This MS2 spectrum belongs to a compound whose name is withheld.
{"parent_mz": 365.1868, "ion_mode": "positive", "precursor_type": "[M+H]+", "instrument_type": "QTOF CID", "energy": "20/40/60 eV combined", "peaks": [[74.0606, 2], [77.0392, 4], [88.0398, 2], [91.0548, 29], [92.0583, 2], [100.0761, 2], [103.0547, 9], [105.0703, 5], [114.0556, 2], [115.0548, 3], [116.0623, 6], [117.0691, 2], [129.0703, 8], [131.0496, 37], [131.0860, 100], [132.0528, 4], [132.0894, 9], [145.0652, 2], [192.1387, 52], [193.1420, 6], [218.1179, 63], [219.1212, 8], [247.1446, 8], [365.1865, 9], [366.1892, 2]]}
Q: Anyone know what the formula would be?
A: C22H24N2O3
Q: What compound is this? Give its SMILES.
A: O=C(NCc1coc2ccccc12)N1CCOC(CCc2ccccc2)C1
Q: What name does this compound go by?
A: N-[(1-benzofuran-3-yl)methyl]-2-(2-phenylethyl)morpholine-4-carboxamide
